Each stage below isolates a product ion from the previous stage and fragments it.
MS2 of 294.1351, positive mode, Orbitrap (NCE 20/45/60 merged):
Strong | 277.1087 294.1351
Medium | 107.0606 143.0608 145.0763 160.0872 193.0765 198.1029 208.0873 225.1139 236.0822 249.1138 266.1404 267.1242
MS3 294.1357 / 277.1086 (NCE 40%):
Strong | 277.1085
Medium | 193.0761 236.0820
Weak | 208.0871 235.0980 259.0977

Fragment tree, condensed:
C16H16N5O+, minus H3N gives C16H13N4O+
What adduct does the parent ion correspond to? [M+H]+
State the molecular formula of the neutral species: C16H15N5O
Canonical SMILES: Cc1ccc2ncnc(N3Cc4nc(C)[nH]c(=O)c4C3)c2c1
